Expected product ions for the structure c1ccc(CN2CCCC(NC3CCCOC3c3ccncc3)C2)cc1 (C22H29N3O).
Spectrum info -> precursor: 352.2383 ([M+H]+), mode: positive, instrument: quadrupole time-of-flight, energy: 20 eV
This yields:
174.1285 999 C12H16N+
352.2391 437 C22H30N3O+
162.0917 246 C10H12NO+
191.1553 205 C12H19N2+
91.0552 29 C7H7+
